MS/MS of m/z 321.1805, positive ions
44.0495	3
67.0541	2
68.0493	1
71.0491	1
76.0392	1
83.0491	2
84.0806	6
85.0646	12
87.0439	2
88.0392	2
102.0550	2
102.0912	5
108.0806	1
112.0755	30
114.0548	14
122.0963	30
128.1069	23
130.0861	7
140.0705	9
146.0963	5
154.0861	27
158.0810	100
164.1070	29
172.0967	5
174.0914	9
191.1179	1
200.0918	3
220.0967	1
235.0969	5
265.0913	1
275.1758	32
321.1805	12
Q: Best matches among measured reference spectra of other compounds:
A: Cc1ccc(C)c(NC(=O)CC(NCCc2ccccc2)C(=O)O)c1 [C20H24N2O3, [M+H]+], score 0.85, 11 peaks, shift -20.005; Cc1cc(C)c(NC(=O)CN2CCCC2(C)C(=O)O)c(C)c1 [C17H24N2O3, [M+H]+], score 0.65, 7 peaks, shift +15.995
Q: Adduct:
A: [M+H]+
Q: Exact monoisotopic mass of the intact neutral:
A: 320.1736
Q: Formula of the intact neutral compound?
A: C17H24N2O4
Q: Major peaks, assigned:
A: 275.1758 C16H23N2O2+; 158.0810 C7H12NO3+; 122.0963 C8H12N+
Q: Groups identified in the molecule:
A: carboxylic acid; amide; secondary amine; benzene ring
Q: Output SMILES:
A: CCc1ccccc1NC(=O)CC(NCC1CCCO1)C(=O)O
Q: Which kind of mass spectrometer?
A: Orbitrap ID-X
Q: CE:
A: NCE 30%
